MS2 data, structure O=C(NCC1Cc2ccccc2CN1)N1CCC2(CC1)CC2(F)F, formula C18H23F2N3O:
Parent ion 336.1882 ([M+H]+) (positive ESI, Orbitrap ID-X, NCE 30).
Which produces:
'105.070' '12'
'146.096' '3'
'148.093' '18'
'189.102' '100'
'336.188' '2'
